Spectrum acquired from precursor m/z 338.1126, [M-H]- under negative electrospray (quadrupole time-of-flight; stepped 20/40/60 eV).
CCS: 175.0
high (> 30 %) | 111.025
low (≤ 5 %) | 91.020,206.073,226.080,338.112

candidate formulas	C16H16F3N3O2 (+1.2 ppm), C10H22Cl2F3N5 (-1.6 ppm), C13H17F4N3O3 (-2.1 ppm), C16H19F2N3OS (-5.3 ppm); 66 CHNOPSFCl formulas within 10 ppm
formula	C16H16F3N3O2
fragments	226.080 C10H10F2N3O-, 206.073 C10H9FN3O-, 111.025 C6H4FO-
smiles	c1(F)ccc(OCC2CCCN2C(=O)c2cc(C(F)F)[nH]n2)cc1
